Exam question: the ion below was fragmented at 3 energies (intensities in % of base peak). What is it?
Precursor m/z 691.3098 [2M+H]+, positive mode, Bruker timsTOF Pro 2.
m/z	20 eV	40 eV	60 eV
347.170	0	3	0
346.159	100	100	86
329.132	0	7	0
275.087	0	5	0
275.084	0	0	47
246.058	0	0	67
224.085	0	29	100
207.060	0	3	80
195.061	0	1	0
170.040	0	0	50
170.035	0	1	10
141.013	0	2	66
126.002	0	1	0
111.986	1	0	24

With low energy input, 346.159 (C18H24N3O2S+) is the prominent product ion; with high energy input, 224.085 (C10H14N3OS+) is.
Fragments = 346.159 C18H24N3O2S+; 224.085 C10H14N3OS+; 207.060 C10H11N2OS+; 141.013 C5H5N2OS+; 111.986 C4H2NOS+
Formula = C18H23N3O2S
Smiles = Cc1ccc(C)c(OC2CCN(C(=O)c3csc(CN)n3)CC2)c1
